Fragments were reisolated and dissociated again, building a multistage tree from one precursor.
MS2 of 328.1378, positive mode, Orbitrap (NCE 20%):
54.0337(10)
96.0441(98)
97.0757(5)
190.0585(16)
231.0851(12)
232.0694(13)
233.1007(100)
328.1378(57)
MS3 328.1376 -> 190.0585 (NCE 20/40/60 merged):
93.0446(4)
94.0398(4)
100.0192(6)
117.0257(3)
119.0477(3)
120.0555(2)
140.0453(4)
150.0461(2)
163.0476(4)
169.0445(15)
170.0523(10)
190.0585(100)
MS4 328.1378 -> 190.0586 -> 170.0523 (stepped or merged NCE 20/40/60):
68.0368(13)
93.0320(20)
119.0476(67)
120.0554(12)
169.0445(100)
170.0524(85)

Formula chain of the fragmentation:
C14H17F3N5O+ -(C7H10N2O)-> C7H7F3N3+ -(FH)-> C7H6F2N3+
{"adduct": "[M+H]+", "formula": "C14H16F3N5O", "smiles": "n1c(C(F)(F)F)ccnc1N1CCN(Cc2cnoc2C)CC1"}
